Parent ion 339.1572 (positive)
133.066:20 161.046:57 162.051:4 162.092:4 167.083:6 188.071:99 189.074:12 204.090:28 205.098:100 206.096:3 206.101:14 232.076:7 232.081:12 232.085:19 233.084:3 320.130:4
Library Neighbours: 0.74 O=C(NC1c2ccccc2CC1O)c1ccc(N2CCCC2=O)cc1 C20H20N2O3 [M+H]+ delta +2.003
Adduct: [M+H]+
Neutral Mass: 338.1491
Candidate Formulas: C15H31O2PS2 (-1.1 ppm), C14H27O7P (+1.4 ppm), C16H22F4O3 (-1.7 ppm), C17H18N6O2 (+2.4 ppm), C14H19F5N4 (-9.1 ppm); 55 CHNOPSFCl formulas within 10 ppm
Formula: C17H18N6O2
Precursor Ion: C17H19N6O2+
Fragments: 205.098 C11H13N2O2+; 188.071 C11H10NO2+; 161.046 C7H5N4O+
Smiles: Cc1ccc(NC(=O)CN(C)C(=O)c2cnc3c(c2)nnn3C)cc1
Instrument: Bruker timsTOF Pro 2
Collision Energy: 20 eV
Ccs: 257.0
